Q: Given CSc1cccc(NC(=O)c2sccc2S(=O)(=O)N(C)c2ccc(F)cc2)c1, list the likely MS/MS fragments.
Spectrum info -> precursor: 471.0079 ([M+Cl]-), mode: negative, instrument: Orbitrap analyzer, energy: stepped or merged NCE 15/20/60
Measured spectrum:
Peak: 58.9954 / 8
Peak: 64.9696 / 5
Peak: 82.9954 / 40
Peak: 91.9806 / 5
Peak: 134.0405 / 18
Peak: 146.9572 / 46
Peak: 172.0556 / 5
Peak: 191.0200 / 30
Peak: 206.0434 / 98
Peak: 270.0052 / 100
Peak: 435.0301 / 64
